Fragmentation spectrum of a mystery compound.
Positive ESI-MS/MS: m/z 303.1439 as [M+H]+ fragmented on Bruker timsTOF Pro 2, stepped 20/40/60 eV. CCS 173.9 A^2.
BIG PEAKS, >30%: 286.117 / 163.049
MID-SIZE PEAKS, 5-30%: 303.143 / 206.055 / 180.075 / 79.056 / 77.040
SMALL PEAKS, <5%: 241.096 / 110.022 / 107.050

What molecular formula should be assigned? C13H17F3N4O. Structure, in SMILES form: Cn1nc(CNC(=O)C2CC(N)C3CC23)cc1C(F)(F)F.
